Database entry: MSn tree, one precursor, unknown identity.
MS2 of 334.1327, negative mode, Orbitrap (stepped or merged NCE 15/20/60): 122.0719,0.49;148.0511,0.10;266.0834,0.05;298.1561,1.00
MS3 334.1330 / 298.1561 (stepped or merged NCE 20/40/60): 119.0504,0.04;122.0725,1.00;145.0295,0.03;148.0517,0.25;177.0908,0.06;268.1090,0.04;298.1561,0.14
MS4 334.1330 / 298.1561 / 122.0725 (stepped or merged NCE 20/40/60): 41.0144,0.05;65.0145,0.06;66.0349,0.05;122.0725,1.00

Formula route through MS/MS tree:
C17H21ClN3O2-, minus ClH gives C17H20N3O2-, minus C11H12O2 gives C6H8N3-
Adduct	[M+Cl]-
Formula	C17H21N3O2
Smiles	c1(NC(=O)C(C)Cc2ccc(OC)cc2)cc(C2CC2)[nH]n1
